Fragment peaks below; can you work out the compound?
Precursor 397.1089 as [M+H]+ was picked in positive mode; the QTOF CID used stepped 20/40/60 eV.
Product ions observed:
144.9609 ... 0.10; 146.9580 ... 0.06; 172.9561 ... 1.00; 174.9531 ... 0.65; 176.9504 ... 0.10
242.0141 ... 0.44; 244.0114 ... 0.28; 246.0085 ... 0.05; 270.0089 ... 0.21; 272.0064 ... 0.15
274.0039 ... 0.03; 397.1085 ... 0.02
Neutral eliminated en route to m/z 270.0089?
C7H13NO
Proposed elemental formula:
C19H22Cl2N2O3
Number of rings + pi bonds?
9
Give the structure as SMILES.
O=C(C1CCCN1C(=O)c1cc(Cl)ccc1Cl)N1CCOC2(CCC2)C1
